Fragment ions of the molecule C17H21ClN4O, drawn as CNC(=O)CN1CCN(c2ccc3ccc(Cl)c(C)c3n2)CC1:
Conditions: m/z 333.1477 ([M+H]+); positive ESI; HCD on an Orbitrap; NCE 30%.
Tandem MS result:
Tall (>30%): 219.0687 [C12H12ClN2+]
Medium (5-30%): 141.1024 [C7H13N2O+] 274.1113 [C15H17ClN3+] 333.1482 [C17H22ClN4O+]
Short (<5%): 72.0444 [C3H6NO+] 82.0651 [C5H8N+] 115.0866 [C5H11N2O+] 193.0530 [C10H10ClN2+] 245.0844 [C14H14ClN2+] 248.0953 [C13H15ClN3+]
